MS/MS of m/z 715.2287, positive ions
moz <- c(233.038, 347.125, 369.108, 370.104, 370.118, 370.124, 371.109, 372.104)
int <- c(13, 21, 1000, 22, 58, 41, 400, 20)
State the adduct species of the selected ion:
[2M+Na]+
MolecularFormula:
C17H19ClN4O2
Precursor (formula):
C34H38Cl2N8NaO4+
MS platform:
Bruker timsTOF Pro 2
CE:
40 eV
Collision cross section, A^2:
263.2
